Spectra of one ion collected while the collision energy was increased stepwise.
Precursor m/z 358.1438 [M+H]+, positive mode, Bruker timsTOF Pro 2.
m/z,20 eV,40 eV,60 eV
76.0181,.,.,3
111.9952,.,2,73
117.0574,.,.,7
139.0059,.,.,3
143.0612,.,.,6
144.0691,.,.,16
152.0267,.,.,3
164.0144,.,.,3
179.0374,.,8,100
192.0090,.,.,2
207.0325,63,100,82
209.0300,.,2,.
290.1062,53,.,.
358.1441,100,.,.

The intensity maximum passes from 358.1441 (C18H21ClN5O+) at low energy to 179.0374 (C9H8ClN2+) at high energy.
Q: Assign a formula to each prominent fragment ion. 290.1062 C15H17ClN3O+; 207.0325 C10H8ClN2O+; 179.0374 C9H8ClN2+; 144.0691 C9H8N2+. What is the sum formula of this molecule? C18H20ClN5O. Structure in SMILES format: CCc1nc2ccc(Cl)cn2c1C(=O)N1CCCC(n2ccnc2)C1.
